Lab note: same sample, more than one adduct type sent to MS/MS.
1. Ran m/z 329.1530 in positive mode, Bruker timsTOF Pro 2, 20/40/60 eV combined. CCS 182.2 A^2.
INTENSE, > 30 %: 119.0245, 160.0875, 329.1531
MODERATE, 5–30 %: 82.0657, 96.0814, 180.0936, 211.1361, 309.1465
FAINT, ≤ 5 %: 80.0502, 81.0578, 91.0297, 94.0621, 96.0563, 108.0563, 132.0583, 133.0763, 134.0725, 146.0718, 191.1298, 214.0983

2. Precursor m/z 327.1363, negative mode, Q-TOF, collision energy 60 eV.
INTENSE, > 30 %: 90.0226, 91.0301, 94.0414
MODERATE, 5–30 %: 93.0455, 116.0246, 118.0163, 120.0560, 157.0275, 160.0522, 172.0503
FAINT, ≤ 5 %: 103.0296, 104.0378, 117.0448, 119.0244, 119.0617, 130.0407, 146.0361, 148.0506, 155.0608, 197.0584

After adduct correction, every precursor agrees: 328.1457 from 329.1530 as [M+H]+, 328.1436 from 327.1363 as [M-H]-.
1. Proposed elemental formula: C16H17FN6O
2. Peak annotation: from the [M+H]+ precursor, 211.1361 C10H16FN4+; 180.0936 C9H11FN3+; 160.0875 C9H10N3+; 119.0245 C6H3N2O+; 96.0814 C6H10N+
3. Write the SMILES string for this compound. CN(CC1CC(F)CN1c1ccncn1)C(=O)c1c[nH]c(C#N)c1
